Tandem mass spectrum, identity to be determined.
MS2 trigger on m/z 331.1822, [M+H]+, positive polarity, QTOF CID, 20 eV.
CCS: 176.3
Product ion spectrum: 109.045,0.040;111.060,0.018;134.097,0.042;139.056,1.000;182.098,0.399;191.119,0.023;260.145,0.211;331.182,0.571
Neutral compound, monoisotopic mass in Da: 330.1744
State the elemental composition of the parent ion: C19H24FN2O2+
MS2 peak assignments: 182.098 C10H13FNO+, 139.056 C8H8FO+, 109.045 C7H6F+
Annotate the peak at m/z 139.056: C8H8FO+
Lost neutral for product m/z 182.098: C9H11NO
Any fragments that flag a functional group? 109.045 = fluorobenzyl
Which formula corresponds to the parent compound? C19H23FN2O2
Count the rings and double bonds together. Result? 9
Detected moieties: amide; methoxy; tertiary amine; benzene ring; aryl fluoride
Tentative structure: COc1ccc(F)cc1CN(C)CC(=O)Nc1cccc(C)c1C
